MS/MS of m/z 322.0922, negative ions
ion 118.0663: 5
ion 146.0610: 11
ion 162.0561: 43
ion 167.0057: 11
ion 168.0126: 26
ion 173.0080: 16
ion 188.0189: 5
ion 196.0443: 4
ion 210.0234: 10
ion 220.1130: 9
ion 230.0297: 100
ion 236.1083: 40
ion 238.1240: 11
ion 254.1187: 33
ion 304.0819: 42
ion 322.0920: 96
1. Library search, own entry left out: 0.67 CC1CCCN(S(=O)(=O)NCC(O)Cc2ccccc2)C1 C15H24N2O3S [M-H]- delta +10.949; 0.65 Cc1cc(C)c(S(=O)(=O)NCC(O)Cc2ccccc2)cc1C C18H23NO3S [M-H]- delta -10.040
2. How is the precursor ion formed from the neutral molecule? [M-H]-
3. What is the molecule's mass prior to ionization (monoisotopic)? 323.0991
4. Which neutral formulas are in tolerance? C16H18FNO3S (+1.0 ppm), C11H13F4N5O2 (-3.3 ppm), C11H14ClN9O (-4.7 ppm), C13H17ClF3N3O (-5.4 ppm), C9H15F2N7O2S (+5.8 ppm); 54 CHNOPSFCl formulas within 10 ppm
5. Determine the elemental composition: C16H18FNO3S
6. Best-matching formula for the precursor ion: C16H17FNO3S-
7. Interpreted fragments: 304.0819 C16H15FNO2S-, 230.0297 C9H9FNO3S-, 210.0234 C9H8NO3S-, 196.0443 C9H10NO2S-, 188.0189 C7H7FNO2S-, 173.0080 C7H6FO2S-, 168.0126 C7H6NO2S-
8. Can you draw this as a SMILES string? O=S(=O)(Cc1ccccc1F)NCC(O)Cc1ccccc1
9. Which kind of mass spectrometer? Bruker timsTOF Pro 2
10. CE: 20 eV
11. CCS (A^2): 174.7
